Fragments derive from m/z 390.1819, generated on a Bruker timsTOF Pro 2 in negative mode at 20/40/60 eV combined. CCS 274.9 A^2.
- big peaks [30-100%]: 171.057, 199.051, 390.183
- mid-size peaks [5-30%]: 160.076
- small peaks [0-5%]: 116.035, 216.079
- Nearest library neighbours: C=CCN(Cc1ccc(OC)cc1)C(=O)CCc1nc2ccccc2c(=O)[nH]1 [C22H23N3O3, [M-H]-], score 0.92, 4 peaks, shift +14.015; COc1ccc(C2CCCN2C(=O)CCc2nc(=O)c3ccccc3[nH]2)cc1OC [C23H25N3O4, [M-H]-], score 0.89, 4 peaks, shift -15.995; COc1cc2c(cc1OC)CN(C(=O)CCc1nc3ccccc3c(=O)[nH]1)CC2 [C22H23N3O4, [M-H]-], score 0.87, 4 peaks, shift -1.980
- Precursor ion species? [M-H]-
- Exact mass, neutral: 391.1896
- From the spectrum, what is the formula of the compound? C23H25N3O3
- Ring/double-bond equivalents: 13
- Inferred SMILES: CCOc1ccc(C2CCCN2C(=O)CCc2nc3ccccc3c(=O)[nH]2)cc1
